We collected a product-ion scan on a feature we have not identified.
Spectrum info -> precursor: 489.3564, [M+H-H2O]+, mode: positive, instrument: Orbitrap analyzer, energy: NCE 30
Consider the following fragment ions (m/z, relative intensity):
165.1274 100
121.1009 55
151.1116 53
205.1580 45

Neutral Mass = 506.3607
Precursor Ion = C30H49O5+
Fragments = 205.1580 C14H21O+, 165.1274 C11H17O+, 151.1116 C10H15O+, 121.1009 C9H13+
Formula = C30H50O6
Rdbe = 6
Class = Triterpenoids
Groups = ketone; alcohol; steroid-type tetracycle
Smiles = CC(C)(O)C(O)C1CC(C)C2(O)C(CC3(C)C4(C)CCC5C(C)(C)C(=O)CCC5(C)C4CCC23O)O1
